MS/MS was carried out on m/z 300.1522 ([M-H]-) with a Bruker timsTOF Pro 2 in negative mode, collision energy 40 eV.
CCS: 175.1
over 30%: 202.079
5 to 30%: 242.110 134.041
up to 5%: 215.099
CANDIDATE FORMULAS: C17H20FN3O (+1.4 ppm), C7H18F3N9O (+2.8 ppm), C9H24FN5O3S (+3.6 ppm), C17H23N3S (-6.0 ppm), C11H25ClFN3O3 (+8.7 ppm); 21 CHNOPSFCl formulas within 10 ppm
FORMULA: C17H20FN3O
FRAGMENTS: 242.110 C14H13FN3-, 202.079 C11H9FN3-
SMILES: OCC1CCCC1Nc1ccnc(Cc2ccc(F)cc2)n1
